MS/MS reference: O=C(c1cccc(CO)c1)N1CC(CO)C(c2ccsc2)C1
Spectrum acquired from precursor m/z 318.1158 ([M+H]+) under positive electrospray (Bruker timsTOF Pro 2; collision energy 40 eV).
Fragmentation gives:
89.039;335 <C7H5+>,97.011;20 <C5H5S+>,105.034;34 <C7H5O+>,107.050;172 <C7H7O+>,134.061;20 <C8H8NO+>,135.045;1000 <C8H7O2+>,137.046;22
CCS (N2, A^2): 176.9
